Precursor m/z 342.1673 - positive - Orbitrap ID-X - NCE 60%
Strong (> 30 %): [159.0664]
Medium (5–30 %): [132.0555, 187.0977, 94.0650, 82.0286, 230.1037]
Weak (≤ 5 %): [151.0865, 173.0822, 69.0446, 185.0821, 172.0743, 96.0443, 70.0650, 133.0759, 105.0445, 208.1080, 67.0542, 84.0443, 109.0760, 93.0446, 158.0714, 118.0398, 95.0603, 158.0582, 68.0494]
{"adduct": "[M+H]+", "neutral_mass": "341.1600", "precursor_ion": "C16H20N7O2+", "fragments": "187.0977 C10H11N4+; 159.0664 C8H7N4+; 132.0555 C7H6N3+", "diagnostic_ions": "70.0650 = pyrrolinium (proline/pyrrolidine immonium)", "formula": "C16H19N7O2", "rdbe": "11", "groups": "aniline nitrogen, pyrrolidine, pyrimidine", "smiles": "Cn1c(N2CCC(Nc3ncnn4cccc34)C2)cc(=O)n(C)c1=O"}
